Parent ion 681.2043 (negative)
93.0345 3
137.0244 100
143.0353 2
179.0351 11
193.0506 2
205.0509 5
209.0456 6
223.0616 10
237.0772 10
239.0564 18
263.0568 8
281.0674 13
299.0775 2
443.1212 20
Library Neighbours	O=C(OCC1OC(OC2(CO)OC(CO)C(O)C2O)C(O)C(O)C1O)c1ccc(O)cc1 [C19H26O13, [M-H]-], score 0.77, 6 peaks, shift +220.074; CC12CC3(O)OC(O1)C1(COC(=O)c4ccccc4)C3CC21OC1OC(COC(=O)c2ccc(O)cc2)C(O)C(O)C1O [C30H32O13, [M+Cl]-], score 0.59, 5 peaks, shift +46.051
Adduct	[M-H]-
Formula	C31H38O17
Fragments	443.1212 C19H23O12-, 281.0674 C13H13O7-, 239.0564 C11H11O6-, 179.0351 C9H7O4-, 137.0244 C7H5O3-
Rdbe	13
Class	Phenylpropanoids and polyketides > Cinnamic acids and derivatives > Hydroxycinnamic acids and derivatives
Groups	ester, phenol, alcohol, methoxy, glycoside, benzene ring
Smiles	COc1cc(C=CC(=O)OC2C(O)C(CO)OC2(CO)OC2OC(COC(=O)c3ccc(O)cc3)C(O)C(O)C2O)cc(OC)c1OC
Name	Tenuifoliside A
Instrument	Orbitrap ID-X
Collision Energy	NCE 30
